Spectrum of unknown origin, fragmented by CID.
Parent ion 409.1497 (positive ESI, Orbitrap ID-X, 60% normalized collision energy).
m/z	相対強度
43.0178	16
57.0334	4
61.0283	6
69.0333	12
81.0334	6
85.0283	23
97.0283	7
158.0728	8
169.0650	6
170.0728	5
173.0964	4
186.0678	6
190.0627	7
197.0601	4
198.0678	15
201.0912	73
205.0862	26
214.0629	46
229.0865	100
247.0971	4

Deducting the [M+H]+ adduct from the precursor gives 409.1497 - 1.0073 = 408.1424 Da.
Mass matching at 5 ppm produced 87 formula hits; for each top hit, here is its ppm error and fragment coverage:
C15H21N8O4P +0.2 ppm, 100%
C16H21ClN8O3 -0.2 ppm, 100%
C20H24O9 +1.0 ppm, 100%
C21H28O4S2 -1.2 ppm, 100%
C21H20N4O5 -2.3 ppm, 100%
Equal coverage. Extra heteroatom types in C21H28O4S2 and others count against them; C20H24O9 stands (+1.0 ppm, RDBE 9).
Can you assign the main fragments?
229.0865 C14H13O3+, loss of a hexose (C6H12O6)
214.0629 C13H10O3+, loss of C7H15O6
205.0862 C12H13O3+, loss of C8H12O6
201.0912 C13H13O2+, loss of C7H12O7
198.0678 C13H10O2+, loss of C7H15O7
158.0728 C11H10O+, loss of C9H15O8
85.0283 C4H5O2+, loss of C16H20O7
69.0333 C4H5O+, loss of C16H20O8
43.0178 C2H3O+, loss of C18H22O8
Top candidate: Torachrysone 8-O-Glucoside, C20H24O9, SMILES CC(=O)c1c(C)cc2cc(OC)cc(OC3OC(CO)C(O)C(O)C3O)c2c1O
Which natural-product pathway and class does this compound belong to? Polyketides; Naphthalenes
Biological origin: Rheum webbianum, Rheum australe, among others
